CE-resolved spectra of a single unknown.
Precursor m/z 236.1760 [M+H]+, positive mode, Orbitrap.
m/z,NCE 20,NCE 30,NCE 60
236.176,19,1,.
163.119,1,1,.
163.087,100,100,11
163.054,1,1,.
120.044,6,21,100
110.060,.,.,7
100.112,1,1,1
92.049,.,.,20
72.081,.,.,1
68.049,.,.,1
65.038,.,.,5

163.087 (C9H11N2O+) is most intense at low collision energy but is overtaken by 120.044 (C7H6NO+) at high collision energy.
{"fragments": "163.087 C9H11N2O+, 120.044 C7H6NO+, 92.049 C6H6N+", "formula": "C13H21N3O", "smiles": "CCN(CC)CCNC(=O)c1ccc(N)cc1", "name": "Procainamide"}
